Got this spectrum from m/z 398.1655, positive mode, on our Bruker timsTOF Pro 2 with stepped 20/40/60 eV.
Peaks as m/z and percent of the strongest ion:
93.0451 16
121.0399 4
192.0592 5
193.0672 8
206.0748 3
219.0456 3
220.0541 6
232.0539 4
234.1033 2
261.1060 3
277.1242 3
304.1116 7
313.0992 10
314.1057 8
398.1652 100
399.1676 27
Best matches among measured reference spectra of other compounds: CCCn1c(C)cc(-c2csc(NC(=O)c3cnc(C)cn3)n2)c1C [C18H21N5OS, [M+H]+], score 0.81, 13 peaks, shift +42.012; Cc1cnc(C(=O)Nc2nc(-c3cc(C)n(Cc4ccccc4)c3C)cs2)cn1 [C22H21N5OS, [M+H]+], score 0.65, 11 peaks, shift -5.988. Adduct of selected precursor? [M+H]+. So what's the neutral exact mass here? 397.1572. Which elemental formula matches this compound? C20H23N5O2S. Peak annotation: 314.1057 C15H16N5OS+; 304.1116 C15H18N3O2S+; 232.0539 C11H10N3OS+; 220.0541 C10H10N3OS+; 206.0748 C10H12N3S+; 192.0592 C9H10N3S+; 121.0399 C6H5N2O+; 93.0451 C5H5N2+. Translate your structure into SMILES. c1(C)c(-c2csc(NC(=O)c3cnc(C)cn3)n2)cc(C)n1CC1CCCO1.
